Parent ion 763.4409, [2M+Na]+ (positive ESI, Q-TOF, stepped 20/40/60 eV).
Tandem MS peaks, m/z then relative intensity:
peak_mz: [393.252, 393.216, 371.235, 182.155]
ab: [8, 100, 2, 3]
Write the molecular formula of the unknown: C22H30N2O3. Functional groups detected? amide; benzene ring; piperidine; pyrrolidine. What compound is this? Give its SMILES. Cc1ccc(C(=O)N2CCCC(C(=O)N3CCC(C4CCOC4)C3)C2)cc1. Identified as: 1-(4-methylbenzoyl)-3-[3-(oxolan-3-yl)pyrrolidine-1-carbonyl]piperidine.
